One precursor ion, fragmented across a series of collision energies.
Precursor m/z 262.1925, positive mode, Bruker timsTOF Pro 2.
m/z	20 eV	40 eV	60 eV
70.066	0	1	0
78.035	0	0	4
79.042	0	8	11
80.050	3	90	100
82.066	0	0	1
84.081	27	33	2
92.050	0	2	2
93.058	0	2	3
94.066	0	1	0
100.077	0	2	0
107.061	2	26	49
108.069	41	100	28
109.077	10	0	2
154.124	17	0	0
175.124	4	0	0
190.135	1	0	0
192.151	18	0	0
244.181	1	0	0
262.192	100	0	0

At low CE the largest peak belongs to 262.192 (C15H24N3O+); by high CE, 80.050 (C5H6N+) is largest.
adduct: [M+H]+
fragments: 192.151 C11H18N3+, 154.124 C9H16NO+, 109.077 C6H9N2+, 108.069 C6H8N2+, 107.061 C6H7N2+, 84.081 C5H10N+, 80.050 C5H6N+, 79.042 C5H5N+
formula: C15H23N3O
smiles: CC(C)C(=O)N1CCC(NCc2ccncc2)CC1
